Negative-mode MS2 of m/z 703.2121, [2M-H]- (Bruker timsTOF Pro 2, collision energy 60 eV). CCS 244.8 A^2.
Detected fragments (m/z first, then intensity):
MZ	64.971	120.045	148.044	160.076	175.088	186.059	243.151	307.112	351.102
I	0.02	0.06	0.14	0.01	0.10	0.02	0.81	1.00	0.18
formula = C16H20N2O5S
smiles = C1CCN(S(=O)(=O)C2CN(C(=O)c3ccccc3)C2)CC1C(=O)O
name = 1-[(1-benzoylazetidin-3-yl)sulfonyl]piperidine-3-carboxylic acid
